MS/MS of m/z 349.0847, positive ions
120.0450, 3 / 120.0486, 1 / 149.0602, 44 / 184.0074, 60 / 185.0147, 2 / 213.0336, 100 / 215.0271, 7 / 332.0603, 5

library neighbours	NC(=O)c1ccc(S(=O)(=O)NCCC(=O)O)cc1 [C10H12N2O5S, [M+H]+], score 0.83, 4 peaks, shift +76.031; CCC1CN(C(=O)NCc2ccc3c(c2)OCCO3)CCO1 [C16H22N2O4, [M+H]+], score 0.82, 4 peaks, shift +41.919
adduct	[M+H]+
neutral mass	348.0780
candidate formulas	C16H16N2O5S (-1.6 ppm), C20H8N6O (+4.2 ppm), C19H12N2O5 (+8.1 ppm); 113 CHNOPSFCl formulas within 10 ppm
formula	C16H16N2O5S
fragments	332.0603 C16H14NO5S+; 184.0074 C7H6NO3S+; 149.0602 C9H9O2+
neutral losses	H3N (ammonia) to 332.0603
groups	amide, sulfonamide, benzene ring
smiles	c1cc(S(=O)(=O)NCc2ccc3c(c2)OCCO3)ccc1C(N)=O
instrument	Bruker timsTOF Pro 2
collision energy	20 eV
ccs	170.6
